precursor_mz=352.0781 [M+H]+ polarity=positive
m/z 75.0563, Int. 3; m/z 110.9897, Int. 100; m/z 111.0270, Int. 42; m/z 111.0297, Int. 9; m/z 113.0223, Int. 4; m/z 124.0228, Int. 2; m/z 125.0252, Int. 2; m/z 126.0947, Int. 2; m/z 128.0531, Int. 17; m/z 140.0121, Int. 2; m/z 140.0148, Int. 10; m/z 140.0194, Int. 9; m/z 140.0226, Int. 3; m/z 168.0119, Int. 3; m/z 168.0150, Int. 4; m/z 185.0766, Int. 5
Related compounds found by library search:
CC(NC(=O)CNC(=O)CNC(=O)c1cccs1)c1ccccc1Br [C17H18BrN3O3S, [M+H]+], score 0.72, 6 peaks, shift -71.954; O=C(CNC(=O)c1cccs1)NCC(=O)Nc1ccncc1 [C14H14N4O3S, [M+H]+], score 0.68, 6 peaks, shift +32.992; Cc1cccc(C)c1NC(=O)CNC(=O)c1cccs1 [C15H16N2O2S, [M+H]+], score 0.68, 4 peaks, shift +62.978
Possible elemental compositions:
C13H19FNO5PS (+0.8 ppm), C15H17N3O3S2 (-0.9 ppm), C10H24Cl2N3O2PS (+1.2 ppm), C11H23Cl2NO5S (+9.8 ppm); 108 CHNOPSFCl formulas within 10 ppm
Suggest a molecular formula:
C15H17N3O3S2
In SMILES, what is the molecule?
O=C(CNC(=O)CNC(=O)c1cccs1)NCCc1cccs1
Which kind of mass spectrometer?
Bruker timsTOF Pro 2
Which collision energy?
40 eV
CCS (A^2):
185.3
